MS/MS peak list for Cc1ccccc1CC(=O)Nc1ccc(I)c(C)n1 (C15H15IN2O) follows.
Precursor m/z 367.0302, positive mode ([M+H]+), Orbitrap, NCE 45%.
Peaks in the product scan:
#ProductMz	I(rel)
105.0694	61
108.0677	17
115.0538	2
234.9722	100
349.0192	4
